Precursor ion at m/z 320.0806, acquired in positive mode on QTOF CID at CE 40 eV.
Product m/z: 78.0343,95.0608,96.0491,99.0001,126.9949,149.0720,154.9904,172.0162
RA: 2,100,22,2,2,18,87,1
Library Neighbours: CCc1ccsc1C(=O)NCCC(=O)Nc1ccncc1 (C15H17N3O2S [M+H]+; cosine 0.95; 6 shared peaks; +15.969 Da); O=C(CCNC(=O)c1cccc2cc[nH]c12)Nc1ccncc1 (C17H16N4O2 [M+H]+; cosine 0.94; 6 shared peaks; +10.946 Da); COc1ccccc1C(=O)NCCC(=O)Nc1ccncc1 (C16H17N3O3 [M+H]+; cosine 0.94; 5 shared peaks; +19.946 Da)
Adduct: [M+H]+
Formula: C15H14ClN3O3
Fragments: 154.9904 C7H4ClO2+; 95.0608 C5H7N2+
Smiles: Oc1ccc(C(=O)NCCC(=O)Nc2ccncc2)cc1Cl
Name: 3-[(3-chloro-4-hydroxyphenyl)formamido]-N-(pyridin-4-yl)propanamide
